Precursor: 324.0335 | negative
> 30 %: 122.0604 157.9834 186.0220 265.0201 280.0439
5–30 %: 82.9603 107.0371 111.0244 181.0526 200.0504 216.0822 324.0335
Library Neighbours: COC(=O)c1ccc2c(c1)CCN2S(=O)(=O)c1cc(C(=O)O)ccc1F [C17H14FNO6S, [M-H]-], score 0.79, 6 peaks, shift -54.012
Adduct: [M-H]-
Formula: C14H12FNO5S
Fragments: 280.0439 C13H11FNO3S-; 186.0220 C7H8NO3S-; 122.0604 C7H8NO-; 107.0371 C6H5NO-
Neutral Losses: CO2 (carbon dioxide) to 280.0439
Smiles: COc1ccccc1NS(=O)(=O)c1cc(C(=O)O)ccc1F
Instrument: Orbitrap ID-X
Collision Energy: 30% (normalized)
